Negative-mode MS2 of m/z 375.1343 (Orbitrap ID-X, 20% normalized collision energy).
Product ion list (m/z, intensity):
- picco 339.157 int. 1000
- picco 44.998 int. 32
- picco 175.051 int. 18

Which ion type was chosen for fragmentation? [M+Cl]-
Deduce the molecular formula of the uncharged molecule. C17H20N6O2
Note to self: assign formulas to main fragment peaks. 339.157 C17H19N6O2-
Best-matching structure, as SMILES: CCN(CCNC(=O)c1ccn[nH]1)C(=O)c1cc(C)cc2cn[nH]c12
